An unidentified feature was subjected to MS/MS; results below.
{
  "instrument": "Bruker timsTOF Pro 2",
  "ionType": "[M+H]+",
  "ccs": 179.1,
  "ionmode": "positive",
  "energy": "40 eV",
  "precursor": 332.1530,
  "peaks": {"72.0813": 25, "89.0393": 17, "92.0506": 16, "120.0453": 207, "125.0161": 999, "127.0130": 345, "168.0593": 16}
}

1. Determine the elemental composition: C18H22ClN3O
2. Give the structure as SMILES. CN(C)CCN(Cc1ccc(Cl)cc1)C(=O)Cc1cccnc1
